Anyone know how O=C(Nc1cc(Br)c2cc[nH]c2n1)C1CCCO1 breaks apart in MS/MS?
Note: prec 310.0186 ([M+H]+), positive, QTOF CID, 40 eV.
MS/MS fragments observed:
71.0499:56[C4H7O+] 116.0373:16[C7H4N2+] 133.0639:24 194.9558:77[C7H4BrN2+] 211.9822:100[C7H7BrN3+] 237.9612:38[C8H5BrN3O+] 292.0076:9[C12H11BrN3O+] 310.0190:8[C12H13BrN3O2+]
